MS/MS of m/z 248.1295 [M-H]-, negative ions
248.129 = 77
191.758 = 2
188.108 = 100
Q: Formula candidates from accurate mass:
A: C14H19NO3 (+1.1 ppm), C7H19N7OS (-1.6 ppm), C7H16FN7O2 (+7.3 ppm); 8 CHNOPSFCl formulas within 10 ppm
Q: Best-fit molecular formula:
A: C14H19NO3
Q: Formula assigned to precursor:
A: C14H18NO3-
Q: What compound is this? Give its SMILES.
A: Cc1cc(C)cc(C(=O)NCC2COCC2O)c1
Q: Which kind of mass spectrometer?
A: Bruker timsTOF Pro 2
Q: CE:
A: 20/40/60 eV combined
Q: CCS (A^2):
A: 185.0
